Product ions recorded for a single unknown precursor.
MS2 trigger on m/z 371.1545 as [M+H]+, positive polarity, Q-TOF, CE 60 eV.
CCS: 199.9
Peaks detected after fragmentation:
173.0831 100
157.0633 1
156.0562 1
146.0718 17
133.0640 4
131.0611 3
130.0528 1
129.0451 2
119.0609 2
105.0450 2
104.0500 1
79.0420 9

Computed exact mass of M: 370.1463
Which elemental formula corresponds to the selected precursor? C19H23N4O2S+
Main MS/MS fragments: 173.0831 C9H9N4+; 146.0718 C8H8N3+; 79.0420 C5H5N+
Any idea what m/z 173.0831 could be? C9H9N4+
Loss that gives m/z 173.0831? C10H14O2S
Based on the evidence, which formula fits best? C19H22N4O2S
Hydrogen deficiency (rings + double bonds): 11
Groups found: aniline nitrogen, sulfonamide, benzene ring, pyridine, pyrazole
Structure, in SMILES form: Cn1nc(-c2ccncc2)cc1NS(=O)(=O)c1ccc(C(C)(C)C)cc1
